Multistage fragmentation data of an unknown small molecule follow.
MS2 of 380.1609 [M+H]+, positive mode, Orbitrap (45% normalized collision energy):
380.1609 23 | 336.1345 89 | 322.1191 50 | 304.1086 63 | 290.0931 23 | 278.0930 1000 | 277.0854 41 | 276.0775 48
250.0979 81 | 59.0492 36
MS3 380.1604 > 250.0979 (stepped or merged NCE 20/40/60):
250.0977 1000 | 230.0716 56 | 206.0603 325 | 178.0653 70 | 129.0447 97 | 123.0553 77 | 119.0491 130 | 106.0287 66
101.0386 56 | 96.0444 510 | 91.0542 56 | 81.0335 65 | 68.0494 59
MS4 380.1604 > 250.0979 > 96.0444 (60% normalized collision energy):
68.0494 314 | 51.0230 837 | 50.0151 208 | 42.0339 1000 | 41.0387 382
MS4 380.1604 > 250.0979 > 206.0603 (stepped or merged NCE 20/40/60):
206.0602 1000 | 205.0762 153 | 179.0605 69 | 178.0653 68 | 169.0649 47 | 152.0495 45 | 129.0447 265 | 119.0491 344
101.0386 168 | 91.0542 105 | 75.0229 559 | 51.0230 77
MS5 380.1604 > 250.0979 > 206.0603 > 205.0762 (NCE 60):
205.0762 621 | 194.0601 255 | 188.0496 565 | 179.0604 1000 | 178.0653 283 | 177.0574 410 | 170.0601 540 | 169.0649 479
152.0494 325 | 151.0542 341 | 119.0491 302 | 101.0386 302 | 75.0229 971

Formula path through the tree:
C21H22N3O4+ -(C6H10O3)-> C15H12N3O+ -(CH4N2)-> C14H8NO+
1. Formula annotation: C21H21N3O4
2. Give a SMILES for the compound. O(C)CCOc1cc2ncnc(Nc3cccc(C#C)c3)c2cc1OCCO
